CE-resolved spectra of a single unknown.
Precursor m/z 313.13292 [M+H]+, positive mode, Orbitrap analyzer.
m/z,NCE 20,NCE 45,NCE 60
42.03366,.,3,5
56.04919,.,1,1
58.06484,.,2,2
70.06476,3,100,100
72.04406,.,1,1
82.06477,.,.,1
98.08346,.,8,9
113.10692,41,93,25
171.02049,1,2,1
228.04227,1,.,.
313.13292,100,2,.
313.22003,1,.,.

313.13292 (C13H21N4O3S+) rules the low-energy spectrum, and 70.06476 (C4H8N+) rules the high-energy one.
1. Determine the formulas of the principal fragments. 113.10692 C6H13N2+, 70.06476 C4H8N+
2. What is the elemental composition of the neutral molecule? C13H20N4O3S
3. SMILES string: CN1CCN(CC(=O)Nc2ccc(S(N)(=O)=O)cc2)CC1
4. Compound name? 2-(4-methylpiperazin-1-yl)-N-(4-sulfamoylphenyl)acetamide
